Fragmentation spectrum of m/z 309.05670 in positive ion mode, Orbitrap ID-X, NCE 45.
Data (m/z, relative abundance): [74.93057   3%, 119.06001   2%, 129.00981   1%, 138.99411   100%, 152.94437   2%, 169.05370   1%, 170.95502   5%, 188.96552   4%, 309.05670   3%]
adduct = [M+H]+
candidate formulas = C19H5FN4 (-1.3 ppm), C13H13ClN4OS (-1.4 ppm), C14H14ClN2O2P (+4.2 ppm); 41 CHNOPSFCl formulas within 5 ppm
formula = C13H13ClN4OS
precursor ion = C13H14ClN4OS+
smiles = CSc1nnc2n1CCCN2C(=O)c1ccc(Cl)cc1
